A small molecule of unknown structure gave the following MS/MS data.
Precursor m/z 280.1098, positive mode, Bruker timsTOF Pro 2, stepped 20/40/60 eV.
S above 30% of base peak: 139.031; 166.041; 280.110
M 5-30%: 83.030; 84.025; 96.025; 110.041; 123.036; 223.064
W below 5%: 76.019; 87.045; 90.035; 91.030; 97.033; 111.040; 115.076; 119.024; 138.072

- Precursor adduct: [M+H]+
- Monoisotopic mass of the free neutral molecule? 279.1019
- Fragment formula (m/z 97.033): C5H4FN+
- What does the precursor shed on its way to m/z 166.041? C6H10O2
- Anyone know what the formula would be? C13H14FN3O3
- What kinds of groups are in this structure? pyridine; aryl fluoride
- What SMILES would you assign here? CCOC1(c2nnc(-c3ccncc3F)o2)CCOC1
